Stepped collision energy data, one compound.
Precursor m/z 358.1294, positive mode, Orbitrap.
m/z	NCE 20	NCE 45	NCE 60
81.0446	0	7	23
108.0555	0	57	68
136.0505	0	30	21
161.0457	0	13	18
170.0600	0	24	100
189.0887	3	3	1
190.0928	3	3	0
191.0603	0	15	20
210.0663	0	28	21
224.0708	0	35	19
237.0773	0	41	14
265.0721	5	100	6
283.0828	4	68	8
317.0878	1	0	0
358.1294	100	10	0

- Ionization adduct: [M+H]+
- Fragment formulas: 265.0721 C14H9N4O2+; 237.0773 C13H9N4O+; 224.0708 C14H10NO2+; 191.0603 C13H7N2+; 161.0457 C7H5N4O+
- What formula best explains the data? C20H15N5O2
- Report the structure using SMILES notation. O=C(Nc1ccccc1)c1cccc(C(=O)Nc2ccc3nncn3c2)c1
